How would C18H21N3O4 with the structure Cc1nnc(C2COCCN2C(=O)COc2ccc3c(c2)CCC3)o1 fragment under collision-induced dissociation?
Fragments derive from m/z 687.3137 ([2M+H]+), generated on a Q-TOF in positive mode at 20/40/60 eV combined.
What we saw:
m/z (Th): 344.1610,260.1290,231.1125,182.0953,147.0813,86.0600
Abund: 1000,151,318,60,523,77
Ion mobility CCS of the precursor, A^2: 253.7
